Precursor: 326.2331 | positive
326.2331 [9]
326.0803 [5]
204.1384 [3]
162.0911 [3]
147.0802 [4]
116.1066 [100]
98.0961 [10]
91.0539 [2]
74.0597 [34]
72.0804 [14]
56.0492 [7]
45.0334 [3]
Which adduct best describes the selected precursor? [M+H]+
Which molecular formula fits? C18H31NO4
Elemental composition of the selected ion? C18H32NO4+
Annotate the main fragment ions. 204.1384 C13H18NO+; 147.0802 C10H11O+; 116.1066 C6H14NO+; 98.0961 C6H12N+; 74.0597 C3H8NO+; 72.0804 C4H10N+; 56.0492 C3H6N+; 45.0334 C2H5O+
Diagnostic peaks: 91.0539 = benzyl/tropylium
Molecule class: Benzylethers
Translate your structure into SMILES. CC(C)NCC(O)COc1ccc(COCCOC(C)C)cc1
Known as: Bisoprolol
Instrument: Orbitrap ID-X
Collision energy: 30% (normalized)
